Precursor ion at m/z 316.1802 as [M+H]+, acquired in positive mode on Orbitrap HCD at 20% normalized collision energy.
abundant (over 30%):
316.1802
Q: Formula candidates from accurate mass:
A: C13H25N5O2S (+0.1 ppm), C11H19F2N9 (-0.7 ppm), C8H26ClN9S (+2.8 ppm); 11 CHNOPSFCl formulas within 5 ppm
Q: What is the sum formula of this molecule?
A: C13H25N5O2S
Q: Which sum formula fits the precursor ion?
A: C13H26N5O2S+
Q: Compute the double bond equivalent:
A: 4
